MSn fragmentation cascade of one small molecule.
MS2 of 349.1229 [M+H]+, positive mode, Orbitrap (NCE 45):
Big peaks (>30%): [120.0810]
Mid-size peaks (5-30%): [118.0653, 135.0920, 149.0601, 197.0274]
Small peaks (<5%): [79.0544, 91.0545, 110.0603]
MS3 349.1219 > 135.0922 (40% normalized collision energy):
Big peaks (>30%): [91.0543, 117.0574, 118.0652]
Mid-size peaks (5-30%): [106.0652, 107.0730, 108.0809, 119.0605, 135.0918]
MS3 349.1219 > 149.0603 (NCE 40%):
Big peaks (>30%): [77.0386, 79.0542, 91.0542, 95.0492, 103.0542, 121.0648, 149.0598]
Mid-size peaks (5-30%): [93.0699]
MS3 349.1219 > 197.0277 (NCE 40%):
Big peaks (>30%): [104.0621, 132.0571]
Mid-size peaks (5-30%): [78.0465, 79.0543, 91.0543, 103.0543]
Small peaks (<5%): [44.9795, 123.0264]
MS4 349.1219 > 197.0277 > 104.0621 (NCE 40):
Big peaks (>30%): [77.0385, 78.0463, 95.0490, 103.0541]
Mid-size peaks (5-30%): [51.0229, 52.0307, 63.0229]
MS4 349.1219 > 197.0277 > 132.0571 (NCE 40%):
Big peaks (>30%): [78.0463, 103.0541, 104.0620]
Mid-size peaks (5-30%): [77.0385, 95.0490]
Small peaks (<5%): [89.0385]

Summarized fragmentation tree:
C17H21N2O4S+ -(C9H10O4S)-> C8H11N2+
C17H21N2O4S+ -(C8H12N2O2S)-> C9H9O2+
C17H21N2O4S+ -(C8H12N2O)-> C9H9O3S+ -(CHO3S)-> C8H8+
C17H21N2O4S+ -(C8H12N2O)-> C9H9O3S+ -(HO2S)-> C9H8O+
formula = C17H20N2O4S
smiles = CCc1cccnc1CNS(=O)(=O)c1cc(C(=O)O)cc(C)c1C
